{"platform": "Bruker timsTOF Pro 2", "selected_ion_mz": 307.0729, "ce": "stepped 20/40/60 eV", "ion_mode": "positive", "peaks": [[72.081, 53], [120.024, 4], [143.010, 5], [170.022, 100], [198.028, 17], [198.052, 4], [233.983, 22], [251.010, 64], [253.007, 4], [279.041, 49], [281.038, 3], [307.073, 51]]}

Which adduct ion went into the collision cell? [M+H]+
Elemental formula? C12H13F3N2O2S
Annotation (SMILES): CCN(CC)S(=O)(=O)c1ccc(C(F)(F)F)cc1C#N
